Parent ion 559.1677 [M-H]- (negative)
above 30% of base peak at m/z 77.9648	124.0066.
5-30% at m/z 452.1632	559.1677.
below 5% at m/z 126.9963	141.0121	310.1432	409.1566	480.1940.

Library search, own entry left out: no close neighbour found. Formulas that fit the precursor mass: C21H33FO16 (-0.5 ppm), C26H32N4O6S2 (-2.4 ppm), C31H25N6O3P (+4.3 ppm), C19H30ClN10O6P (-4.7 ppm); 332 CHNOPSFCl formulas within 5 ppm. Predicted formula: C26H32N4O6S2. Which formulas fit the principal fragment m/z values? 452.1632 C24H26N3O4S-. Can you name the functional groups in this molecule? amide, methoxy, sulfonamide, benzene ring, thiazole. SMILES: CCNS(=O)(=O)NC(=O)c1csc(CN(CCCc2ccccc2)C(=O)c2cc(OC)c(C)c(OC)c2)n1. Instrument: Orbitrap ID-X. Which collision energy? NCE 30.
